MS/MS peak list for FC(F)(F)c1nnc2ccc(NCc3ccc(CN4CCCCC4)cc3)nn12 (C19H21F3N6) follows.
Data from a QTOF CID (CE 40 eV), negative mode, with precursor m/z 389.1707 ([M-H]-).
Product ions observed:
88.001 31
108.007 31
159.018 181
160.014 79
174.016 59
187.024 999
251.067 59
278.078 23
335.148 21
362.161 72
389.170 21
CCS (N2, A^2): 200.6
